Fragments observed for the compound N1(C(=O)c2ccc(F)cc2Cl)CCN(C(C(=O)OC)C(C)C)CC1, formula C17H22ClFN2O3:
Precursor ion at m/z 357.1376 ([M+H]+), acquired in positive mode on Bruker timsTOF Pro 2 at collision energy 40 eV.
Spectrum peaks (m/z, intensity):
	mz=156.9856 int=100 <C7H3ClFO+>
	mz=226.0433 int=13 <C11H10ClFNO+>
	mz=297.1166 int=11 <C15H19ClFN2O+>
	mz=128.9907 int=5 <C6H3ClF+>
	mz=254.0745 int=5 <C13H14ClFNO+>
	mz=200.0280 int=3 <C9H8ClFNO+>
